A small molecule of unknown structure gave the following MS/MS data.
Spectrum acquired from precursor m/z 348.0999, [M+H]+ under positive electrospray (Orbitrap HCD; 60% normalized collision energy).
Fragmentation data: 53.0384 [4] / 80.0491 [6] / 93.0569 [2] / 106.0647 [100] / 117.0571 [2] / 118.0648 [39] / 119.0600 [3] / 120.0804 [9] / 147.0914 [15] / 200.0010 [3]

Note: [M+H]+ assumed; M = 348.0999 - 1.0073 = 347.0926 Da.
Taking C16H17N3O4S from the 43 candidates at 5 ppm (-3.9 ppm error, RDBE 10).
Fragment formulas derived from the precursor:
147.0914 C9H11N2+, loss of C7H7NO4S
120.0804 C8H10N+, loss of C8H8N2O4S
118.0648 C8H8N+, loss of C8H10N2O4S
106.0647 C7H8N+, loss of C9H10N2O4S
80.0491 C5H6N+, loss of C11H12N2O4S
Substructure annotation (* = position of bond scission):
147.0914 *N1CCC(c2ccccn2)C1
80.0491 *c1ccccn1
The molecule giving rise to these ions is Cc1cccc([N+](=O)[O-])c1S(=O)(=O)N1CCC(c2ccccn2)C1 (C16H17N3O4S).
